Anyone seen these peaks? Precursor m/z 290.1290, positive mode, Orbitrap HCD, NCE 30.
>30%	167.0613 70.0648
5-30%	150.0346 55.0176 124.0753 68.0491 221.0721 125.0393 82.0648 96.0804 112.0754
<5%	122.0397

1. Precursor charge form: [M+H]+
2. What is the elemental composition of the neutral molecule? C15H16FN3O2
3. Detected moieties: secondary amine; benzene ring; pyrrolidine; aryl fluoride
4. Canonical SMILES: Fc1ccc(OCc2noc(C3CC34CCNC4)n2)cc1
